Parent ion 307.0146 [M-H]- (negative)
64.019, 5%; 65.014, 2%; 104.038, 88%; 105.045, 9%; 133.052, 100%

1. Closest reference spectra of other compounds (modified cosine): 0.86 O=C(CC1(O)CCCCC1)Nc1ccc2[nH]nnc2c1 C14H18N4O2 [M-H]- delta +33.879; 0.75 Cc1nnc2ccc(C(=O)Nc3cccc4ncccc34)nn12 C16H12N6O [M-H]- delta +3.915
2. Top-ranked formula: C13H10Cl2N4O
3. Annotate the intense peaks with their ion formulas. 133.052 C6H5N4-
4. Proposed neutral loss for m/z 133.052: C7H4Cl2O
5. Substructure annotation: phenol, aniline nitrogen, benzene ring, aryl chloride
6. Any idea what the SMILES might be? Oc1c(Cl)cc(Cl)cc1CNc1ccc2n[nH]nc2c1
7. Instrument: Orbitrap ID-X
8. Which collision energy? NCE 60
